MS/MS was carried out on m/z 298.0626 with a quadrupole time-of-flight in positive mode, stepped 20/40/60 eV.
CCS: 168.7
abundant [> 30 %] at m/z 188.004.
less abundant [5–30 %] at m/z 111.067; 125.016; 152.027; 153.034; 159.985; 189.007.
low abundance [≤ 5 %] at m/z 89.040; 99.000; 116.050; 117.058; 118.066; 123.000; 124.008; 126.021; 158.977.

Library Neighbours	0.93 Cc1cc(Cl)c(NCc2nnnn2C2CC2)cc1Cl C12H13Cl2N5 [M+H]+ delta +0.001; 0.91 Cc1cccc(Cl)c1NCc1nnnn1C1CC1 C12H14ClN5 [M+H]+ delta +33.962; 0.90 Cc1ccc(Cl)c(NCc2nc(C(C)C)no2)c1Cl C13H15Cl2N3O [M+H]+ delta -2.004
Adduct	[M+H]+
Formula	C12H13Cl2N5
Precursor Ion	C12H14Cl2N5+
Fragments	188.004 C8H8Cl2N+, 153.034 C8H8ClN+, 152.027 C8H7ClN+, 125.016 C7H6Cl+, 111.067 C4H7N4+
Diagnostic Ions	125.016 = chlorobenzyl
Rdbe	8
Groups	aniline nitrogen, benzene ring, aryl chloride
Smiles	Cc1c(Cl)cc(NCc2nnnn2C2CC2)cc1Cl
